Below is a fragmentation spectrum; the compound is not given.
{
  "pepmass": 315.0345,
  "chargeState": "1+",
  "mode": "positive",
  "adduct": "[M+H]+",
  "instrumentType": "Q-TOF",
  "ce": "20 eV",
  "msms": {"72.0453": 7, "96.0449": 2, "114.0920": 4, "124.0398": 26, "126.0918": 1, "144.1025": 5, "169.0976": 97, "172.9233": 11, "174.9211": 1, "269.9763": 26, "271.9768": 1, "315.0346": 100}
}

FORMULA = C12H15BrN2O3
GROUPS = amide; pyrrolidine; furan; aryl bromide
SMILES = CN(C)C(=O)C1CCN(C(=O)c2cc(Br)co2)C1
